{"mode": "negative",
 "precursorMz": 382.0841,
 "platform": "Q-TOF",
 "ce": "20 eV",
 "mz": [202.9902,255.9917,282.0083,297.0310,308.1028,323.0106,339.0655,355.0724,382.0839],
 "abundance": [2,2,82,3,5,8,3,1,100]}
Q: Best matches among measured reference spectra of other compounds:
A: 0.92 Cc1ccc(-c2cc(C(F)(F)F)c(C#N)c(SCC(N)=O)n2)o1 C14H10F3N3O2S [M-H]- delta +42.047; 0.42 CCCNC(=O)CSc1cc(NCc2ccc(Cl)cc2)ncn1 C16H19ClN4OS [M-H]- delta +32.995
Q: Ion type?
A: [M-H]-
Q: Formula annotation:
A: C17H16F3N3O2S
Q: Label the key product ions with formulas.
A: 323.0106 C14H6F3N2O2S-, 297.0310 C13H8F3N2OS-, 282.0083 C12H5F3N2OS-
Q: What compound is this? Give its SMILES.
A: CCCNC(=O)CSc1nc(-c2ccc(C)o2)cc(C(F)(F)F)c1C#N
